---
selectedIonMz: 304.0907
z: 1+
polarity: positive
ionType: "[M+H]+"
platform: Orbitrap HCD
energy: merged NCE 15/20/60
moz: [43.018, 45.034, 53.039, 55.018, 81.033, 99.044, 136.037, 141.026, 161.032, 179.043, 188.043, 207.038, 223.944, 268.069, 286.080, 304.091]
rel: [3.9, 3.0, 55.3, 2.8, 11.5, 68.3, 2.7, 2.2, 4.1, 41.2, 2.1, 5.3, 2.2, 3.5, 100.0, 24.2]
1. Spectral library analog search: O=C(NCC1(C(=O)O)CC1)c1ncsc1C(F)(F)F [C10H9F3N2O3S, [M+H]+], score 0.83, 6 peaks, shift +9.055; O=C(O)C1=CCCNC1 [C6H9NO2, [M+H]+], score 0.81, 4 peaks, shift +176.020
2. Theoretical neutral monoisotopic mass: 303.0831
3. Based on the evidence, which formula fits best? C12H12F3N3O3
4. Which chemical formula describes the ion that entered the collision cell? C12H13F3N3O3+
5. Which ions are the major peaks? 286.080 C12H11F3N3O2+; 99.044 C5H7O2+; 53.039 C4H5+
6. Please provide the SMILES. Cc1cc(C(F)(F)F)nc(C(=O)NCC2(C(=O)O)CC2)n1
